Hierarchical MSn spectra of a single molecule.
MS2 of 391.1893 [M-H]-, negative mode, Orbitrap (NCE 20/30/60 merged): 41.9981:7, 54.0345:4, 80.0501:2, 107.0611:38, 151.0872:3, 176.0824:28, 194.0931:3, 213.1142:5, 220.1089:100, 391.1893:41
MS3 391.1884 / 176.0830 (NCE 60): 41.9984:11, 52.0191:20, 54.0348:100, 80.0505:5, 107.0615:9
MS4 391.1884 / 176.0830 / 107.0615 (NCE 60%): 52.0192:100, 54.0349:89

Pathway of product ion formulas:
C21H23N6O2-, minus C12H13N3O gives C9H10N3O-, minus C3H3NO gives C6H7N2-
Q: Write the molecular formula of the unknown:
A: C21H24N6O2
Q: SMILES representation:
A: CC1Cc2c(C(=O)N3CCn4c(Cc5ccccc5)nnc4C3)n[nH]c2C(C)O1
